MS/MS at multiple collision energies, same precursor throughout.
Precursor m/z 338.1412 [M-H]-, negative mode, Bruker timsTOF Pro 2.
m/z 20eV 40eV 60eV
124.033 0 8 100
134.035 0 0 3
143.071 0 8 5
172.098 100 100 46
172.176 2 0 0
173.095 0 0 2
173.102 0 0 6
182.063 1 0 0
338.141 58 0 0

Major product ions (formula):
172.098 C8H14NO3-
What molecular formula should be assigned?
C17H22FNO5
Compound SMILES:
COc1ccc(CC(=O)NCC(C(=O)O)C2CCOCC2)cc1F
